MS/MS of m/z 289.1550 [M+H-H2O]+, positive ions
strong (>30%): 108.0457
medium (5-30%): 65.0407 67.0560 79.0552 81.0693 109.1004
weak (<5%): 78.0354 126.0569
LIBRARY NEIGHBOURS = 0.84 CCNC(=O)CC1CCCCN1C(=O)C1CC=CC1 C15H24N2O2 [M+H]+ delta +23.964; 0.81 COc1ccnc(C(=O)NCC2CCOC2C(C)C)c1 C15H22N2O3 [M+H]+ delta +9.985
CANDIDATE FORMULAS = C16H22N2O4 (+1.1 ppm), C19H21F3 (-4.1 ppm), C14H27FN2S2 (-5.5 ppm), C16H23ClN4 (-9.3 ppm); 25 CHNOPSFCl formulas within 10 ppm
FORMULA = C16H22N2O4
FRAGMENTS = 126.0569 C6H8NO2+; 108.0457 C6H6NO+; 81.0693 C6H9+; 79.0552 C6H7+; 78.0354 C5H4N+; 67.0560 C5H7+; 65.0407 C5H5+
RDBE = 7
SMILES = COc1ccnc(C(=O)NCC(C(=O)O)C2CCCCC2)c1
INSTRUMENT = Bruker timsTOF Pro 2
COLLISION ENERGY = 60 eV
CCS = 169.9
